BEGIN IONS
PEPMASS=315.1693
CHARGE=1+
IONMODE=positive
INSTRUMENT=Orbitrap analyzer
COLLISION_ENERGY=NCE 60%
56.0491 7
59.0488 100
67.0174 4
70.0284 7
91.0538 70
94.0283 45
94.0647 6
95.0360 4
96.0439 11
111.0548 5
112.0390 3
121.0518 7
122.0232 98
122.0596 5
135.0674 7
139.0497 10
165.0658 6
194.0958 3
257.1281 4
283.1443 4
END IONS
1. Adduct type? [M+H]+
2. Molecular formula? C18H22N2O3
3. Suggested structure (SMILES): c1cc(C(=O)NCCCc2ccccc2)cc(OCCOC)n1
4. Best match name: 2-(2-methoxyethoxy)-N-(3-phenylpropyl)isonicotinamide
